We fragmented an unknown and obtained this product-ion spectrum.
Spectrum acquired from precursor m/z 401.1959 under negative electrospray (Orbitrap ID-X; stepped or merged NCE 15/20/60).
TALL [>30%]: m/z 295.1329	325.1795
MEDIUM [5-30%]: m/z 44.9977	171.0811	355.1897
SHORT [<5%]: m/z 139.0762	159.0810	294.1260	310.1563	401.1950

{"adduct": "[M+HCOO]-", "formula": "C22H28O4", "smiles": "CC1CC2C3CCC4=CC(=O)C=CC4(C)C3=CCC2(C)C1(O)C(=O)CO", "name": "vamorolone"}
